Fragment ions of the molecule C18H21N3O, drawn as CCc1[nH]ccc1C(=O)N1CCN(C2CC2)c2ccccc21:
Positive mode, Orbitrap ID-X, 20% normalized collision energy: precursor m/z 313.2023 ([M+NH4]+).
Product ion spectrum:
313.2026 = 100
152.1068 = 25
154.1224 = 22
151.0864 = 6
177.1021 = 5
